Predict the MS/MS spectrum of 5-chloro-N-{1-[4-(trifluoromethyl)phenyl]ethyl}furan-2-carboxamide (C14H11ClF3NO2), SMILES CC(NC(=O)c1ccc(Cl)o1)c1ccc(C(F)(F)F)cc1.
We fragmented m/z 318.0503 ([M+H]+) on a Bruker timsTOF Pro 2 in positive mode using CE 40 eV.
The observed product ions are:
72.9849 3
128.9748 100
133.0458 83
146.0013 27
153.0519 78
173.0582 56
